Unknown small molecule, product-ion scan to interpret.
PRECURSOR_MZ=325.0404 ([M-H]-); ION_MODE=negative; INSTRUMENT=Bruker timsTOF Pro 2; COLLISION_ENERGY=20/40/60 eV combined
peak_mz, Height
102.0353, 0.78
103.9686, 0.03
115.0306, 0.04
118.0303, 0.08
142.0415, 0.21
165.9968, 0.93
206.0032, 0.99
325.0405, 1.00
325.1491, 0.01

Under [M-H]-, neutral M equals 325.0404 + 1.0073 = 326.0477 Da.
formula_candidates=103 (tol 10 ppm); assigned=C15H10N4O3S; error=+1.0 ppm; rdbe=13
Fragments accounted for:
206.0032 C8H4N3O2S-, loss of C7H5NO
165.9968 C7H4NO2S-, loss of C8H5N3O
142.0415 C8H4N3-, loss of C7H5NO3S
115.0306 C7H3N2-, loss of C8H6N2O3S
102.0353 C7H4N-, loss of C8H5N3O3S
Putative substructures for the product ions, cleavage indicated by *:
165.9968 *S(=O)(=O)c1cccc(C#N)c1
102.0353 *c1cccc(C#N)c1
Answer: C15H10N4O3S, N#Cc1cccc(S(=O)(=O)Nc2nnc(-c3ccccc3)o2)c1
